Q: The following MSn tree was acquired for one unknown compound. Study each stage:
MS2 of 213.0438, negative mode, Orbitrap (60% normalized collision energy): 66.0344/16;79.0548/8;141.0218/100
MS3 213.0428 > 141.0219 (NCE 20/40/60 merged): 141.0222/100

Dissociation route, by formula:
C9H10ClN2O2- -(C3H4O2)-> C6H6ClN2-
Question: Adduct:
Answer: [M-H]-
Question: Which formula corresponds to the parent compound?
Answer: C9H11ClN2O2
Question: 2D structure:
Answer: CC(C(=O)O)n1cc(Cl)c(C2CC2)n1
Question: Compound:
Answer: 2-(4-chloro-3-cyclopropyl-1H-pyrazol-1-yl)propanoic acid
